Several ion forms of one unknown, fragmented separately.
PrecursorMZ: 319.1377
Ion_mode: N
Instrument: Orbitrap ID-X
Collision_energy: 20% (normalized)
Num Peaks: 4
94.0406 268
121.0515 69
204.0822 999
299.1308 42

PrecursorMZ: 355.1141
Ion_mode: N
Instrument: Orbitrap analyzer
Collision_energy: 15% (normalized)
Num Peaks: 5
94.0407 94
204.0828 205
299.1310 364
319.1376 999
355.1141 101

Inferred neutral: 320.1450 from 319.1377 as [M-H]-, 320.1447 from 355.1141 as [M+Cl]-
1. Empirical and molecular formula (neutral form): C16H18F2N4O
2. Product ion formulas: from the [M-H]- precursor, 299.1308 C16H16FN4O-, 121.0515 C5H5N4-, 94.0406 C4H4N3-
3. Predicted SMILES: CC(NC(=O)C1(c2ccc(F)cc2F)CCCC1)c1ncn[nH]1
